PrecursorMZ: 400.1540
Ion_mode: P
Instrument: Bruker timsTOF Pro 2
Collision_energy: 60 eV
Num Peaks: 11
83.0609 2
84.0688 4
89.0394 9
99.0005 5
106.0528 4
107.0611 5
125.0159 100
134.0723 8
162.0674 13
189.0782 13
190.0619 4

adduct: [M+H]+
formula: C20H22ClN5O2
name: 4-{4-[(2-chlorophenyl)methyl]piperazine-1-carbonyl}-1,6-dimethyl-1H,2H,3H-pyrazolo[3,4-b]pyridin-3-one
smiles: Cc1cc(C(=O)N2CCN(Cc3ccccc3Cl)CC2)c2c(=O)[nH]n(C)c2n1
